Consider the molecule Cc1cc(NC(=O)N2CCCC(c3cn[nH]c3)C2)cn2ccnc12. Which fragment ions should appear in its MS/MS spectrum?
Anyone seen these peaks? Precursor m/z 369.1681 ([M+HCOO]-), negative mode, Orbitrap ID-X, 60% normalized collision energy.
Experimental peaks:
41.9981 / 8%; 44.9978 / 11%; 80.0376 / 3%; 107.0247 / 3%; 146.0719 / 32%; 150.1032 / 100%; 172.0512 / 28%
